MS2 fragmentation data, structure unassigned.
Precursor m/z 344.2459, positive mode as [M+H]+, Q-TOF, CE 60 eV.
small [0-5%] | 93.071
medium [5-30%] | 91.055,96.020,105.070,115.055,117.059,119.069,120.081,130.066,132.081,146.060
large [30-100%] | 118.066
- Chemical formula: C19H29N5O
- What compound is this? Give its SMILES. CC(C)N(C)Cc1ccccc1CNC(=O)c1cn(C(C)(C)C)nn1
- Which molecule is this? 1-tert-butyl-N-[(2-{[methyl(propan-2-yl)amino]methyl}phenyl)methyl]-1H-1,2,3-triazole-4-carboxamide
